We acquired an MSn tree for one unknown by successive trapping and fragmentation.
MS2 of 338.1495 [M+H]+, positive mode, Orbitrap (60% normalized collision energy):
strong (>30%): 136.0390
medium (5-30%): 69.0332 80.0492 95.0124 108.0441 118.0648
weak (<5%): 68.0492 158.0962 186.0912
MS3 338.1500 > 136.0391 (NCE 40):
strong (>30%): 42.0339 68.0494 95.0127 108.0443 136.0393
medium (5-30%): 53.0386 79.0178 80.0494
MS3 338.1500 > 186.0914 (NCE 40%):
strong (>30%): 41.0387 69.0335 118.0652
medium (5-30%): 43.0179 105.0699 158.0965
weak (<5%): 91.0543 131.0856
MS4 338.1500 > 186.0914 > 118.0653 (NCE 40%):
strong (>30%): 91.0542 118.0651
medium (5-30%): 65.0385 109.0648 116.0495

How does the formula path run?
C19H20N3O3+ -(C12H14N2O)-> C7H6NO2+
C19H20N3O3+ -(C7H8N2O2)-> C12H12NO+ -(C4H4O)-> C8H8N+
Determine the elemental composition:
C19H19N3O3
Structure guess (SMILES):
n1(C)cc(C(=O)NCCc2coc(-c3ccc(C)cc3)n2)ccc1=O
